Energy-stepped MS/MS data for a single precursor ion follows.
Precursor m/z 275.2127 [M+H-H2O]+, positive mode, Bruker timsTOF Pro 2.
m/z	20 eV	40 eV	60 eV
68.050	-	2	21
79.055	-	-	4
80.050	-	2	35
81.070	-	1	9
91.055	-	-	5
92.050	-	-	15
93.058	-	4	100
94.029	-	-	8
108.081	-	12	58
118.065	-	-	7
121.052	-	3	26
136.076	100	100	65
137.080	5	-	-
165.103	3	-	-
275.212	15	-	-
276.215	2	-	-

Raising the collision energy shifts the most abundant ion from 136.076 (C8H10NO+) to 93.058 (C6H7N+).
- Elemental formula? C17H28N2O2
- Compound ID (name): N-[2-(1-hydroxycyclopentyl)-2-methylpropyl]-2-(propan-2-yl)-1H-pyrrole-3-carboxamide
- What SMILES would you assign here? CC(C)c1[nH]ccc1C(=O)NCC(C)(C)C1(O)CCCC1
